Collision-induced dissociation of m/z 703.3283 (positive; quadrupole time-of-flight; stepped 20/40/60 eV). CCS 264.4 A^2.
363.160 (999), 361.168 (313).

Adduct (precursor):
[2M+Na]+
Monoisotopic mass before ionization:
340.1699
Composition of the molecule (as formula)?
C19H21FN4O
